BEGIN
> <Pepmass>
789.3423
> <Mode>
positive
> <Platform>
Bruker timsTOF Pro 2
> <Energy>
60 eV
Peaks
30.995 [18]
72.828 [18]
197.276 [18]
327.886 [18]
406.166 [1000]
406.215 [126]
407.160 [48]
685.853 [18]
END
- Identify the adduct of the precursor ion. [2M+Na]+
- Anyone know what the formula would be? C20H22FN5O2
